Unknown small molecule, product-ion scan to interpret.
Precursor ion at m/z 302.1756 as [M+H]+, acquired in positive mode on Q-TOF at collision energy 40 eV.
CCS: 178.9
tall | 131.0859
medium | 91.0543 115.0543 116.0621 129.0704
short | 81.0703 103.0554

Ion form [M+H]+; neutral M computed as 302.1756 - 1.0073 = 301.1683.
17 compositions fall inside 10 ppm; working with C18H23NO3 (+1.8 ppm; RDBE 8).
With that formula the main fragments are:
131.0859 C10H11+, loss of C8H13NO3
129.0704 C10H9+, loss of C8H15NO3
116.0621 C9H8+, loss of C9H16NO3
115.0543 C9H7+, loss of C9H17NO3
91.0543 C7H7+, loss of C11H17NO3; benzyl/tropylium
81.0703 C6H9+, loss of C12H15NO3
For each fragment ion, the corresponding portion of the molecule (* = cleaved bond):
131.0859 *Cc1ccc(C2CC2)cc1
129.0704 *Cc1ccc(C2CC2)cc1
116.0621 *c1ccc(C2CC2)cc1
115.0543 *c1ccc(C2CC2)cc1
Name: 3-{[(4-cyclopropylphenyl)methyl]carbamoyl}cyclohexane-1-carboxylic acid; Formula: C18H23NO3; SMILES: O=C(O)C1CCCC(C(=O)NCc2ccc(C3CC3)cc2)C1
